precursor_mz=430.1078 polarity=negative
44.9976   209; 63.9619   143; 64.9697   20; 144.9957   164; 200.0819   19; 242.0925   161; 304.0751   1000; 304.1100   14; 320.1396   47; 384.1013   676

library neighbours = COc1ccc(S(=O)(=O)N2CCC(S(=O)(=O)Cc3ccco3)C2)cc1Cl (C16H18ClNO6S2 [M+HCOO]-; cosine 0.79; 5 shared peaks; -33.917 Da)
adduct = [M+HCOO]-
candidate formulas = C19H19N3O4S (-0.1 ppm), C9H23ClF3N7S2 (-0.3 ppm), C14H20ClN7O2S (+2.1 ppm), C12H16F5N7S (-3.1 ppm), C12H21F5NO5P (+4.8 ppm); 73 CHNOPSFCl formulas within 5 ppm
formula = C19H19N3O4S
precursor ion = C20H20N3O6S-
neutral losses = CH2O2 (formic acid from the adduct) to 384.1013
smiles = Cn1nc(-c2ccccc2)cc1C(=O)N1CC(S(=O)(=O)Cc2ccco2)C1
instrument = Orbitrap ID-X
collision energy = NCE 15
